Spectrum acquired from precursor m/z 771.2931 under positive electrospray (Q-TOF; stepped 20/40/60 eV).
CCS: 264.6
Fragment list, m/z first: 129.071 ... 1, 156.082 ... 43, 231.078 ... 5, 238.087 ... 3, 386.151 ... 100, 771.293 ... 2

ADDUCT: [2M+H]+
FORMULA: C23H19N3O3
SMILES: O=C1CN(C(=O)C2CC(=O)N(c3cccc4ccccc34)C2)c2ccccc2N1
